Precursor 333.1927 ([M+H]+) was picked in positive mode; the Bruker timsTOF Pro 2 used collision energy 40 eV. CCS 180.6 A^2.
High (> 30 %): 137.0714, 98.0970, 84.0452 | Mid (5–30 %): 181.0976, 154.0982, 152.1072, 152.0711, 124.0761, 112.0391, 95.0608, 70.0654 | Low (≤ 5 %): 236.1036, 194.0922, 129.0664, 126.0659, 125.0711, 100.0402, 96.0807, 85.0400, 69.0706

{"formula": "C17H24N4O3", "smiles": "Cc1nc(C2(NC(=O)C3CC(=O)N(C4CCCC4)C3)CCC2)no1"}
